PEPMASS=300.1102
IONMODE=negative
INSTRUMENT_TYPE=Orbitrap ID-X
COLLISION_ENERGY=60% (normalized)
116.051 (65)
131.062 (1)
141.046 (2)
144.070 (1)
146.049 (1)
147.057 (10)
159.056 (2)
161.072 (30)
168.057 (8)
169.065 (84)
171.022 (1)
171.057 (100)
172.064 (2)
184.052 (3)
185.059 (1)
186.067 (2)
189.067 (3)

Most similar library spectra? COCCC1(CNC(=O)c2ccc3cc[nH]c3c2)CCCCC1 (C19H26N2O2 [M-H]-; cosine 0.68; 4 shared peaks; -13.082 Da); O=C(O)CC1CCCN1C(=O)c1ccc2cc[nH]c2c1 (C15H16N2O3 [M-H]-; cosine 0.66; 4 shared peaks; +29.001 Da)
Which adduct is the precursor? [M-H]-
What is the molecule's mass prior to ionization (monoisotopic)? 301.1175
Which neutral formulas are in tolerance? C14H15N5O3 (0.0 ppm), C12H17F2N5S (+0.7 ppm), C11H16FN5O4 (-3.8 ppm); 16 CHNOPSFCl formulas within 5 ppm
Deduce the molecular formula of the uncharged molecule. C14H15N5O3
What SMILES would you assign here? n12nnc(C(=O)NCCOC)c1c(=O)[nH]c1cc(C)ccc12
Which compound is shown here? N-(2-METHOXYETHYL)-7-METHYL-4-OXO-4H,5H-[1,2,3]TRIAZOLO[1,5-A]QUINOXALINE-3-CARBOXAMIDE
